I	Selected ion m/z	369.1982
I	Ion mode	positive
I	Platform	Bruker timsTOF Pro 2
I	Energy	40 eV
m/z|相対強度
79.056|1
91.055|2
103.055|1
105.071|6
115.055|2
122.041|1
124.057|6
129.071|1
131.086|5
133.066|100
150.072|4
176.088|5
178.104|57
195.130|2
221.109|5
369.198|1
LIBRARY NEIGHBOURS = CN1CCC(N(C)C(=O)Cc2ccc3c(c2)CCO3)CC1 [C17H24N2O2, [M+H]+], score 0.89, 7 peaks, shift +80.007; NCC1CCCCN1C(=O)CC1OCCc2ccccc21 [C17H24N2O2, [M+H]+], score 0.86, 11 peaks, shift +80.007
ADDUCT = [M+H]+
FORMULA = C22H25FN2O2
SMILES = O=C(CC1OCCc2ccccc21)NC1CCN(c2ccc(F)cc2)CC1
